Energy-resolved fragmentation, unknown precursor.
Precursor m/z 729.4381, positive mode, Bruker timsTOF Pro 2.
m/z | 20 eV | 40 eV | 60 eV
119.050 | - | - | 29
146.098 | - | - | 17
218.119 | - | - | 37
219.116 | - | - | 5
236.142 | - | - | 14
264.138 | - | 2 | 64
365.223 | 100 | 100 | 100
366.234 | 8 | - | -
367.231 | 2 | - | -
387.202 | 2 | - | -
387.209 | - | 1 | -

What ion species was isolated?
[2M+H]+
Assign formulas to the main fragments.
365.223 C23H29N2O2+, 264.138 C18H18NO+, 236.142 C17H18N+, 218.119 C13H16NO2+, 146.098 C10H12N+, 119.050 C8H7O+
Which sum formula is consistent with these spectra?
C23H28N2O2
Common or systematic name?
N-{[4-(5,6-dimethyl-2,3-dihydro-1H-indole-1-carbonyl)phenyl]methyl}-N,2-dimethylpropanamide
Elucidated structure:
Cc1cc2c(cc1C)N(C(=O)c1ccc(CN(C)C(=O)C(C)C)cc1)CC2
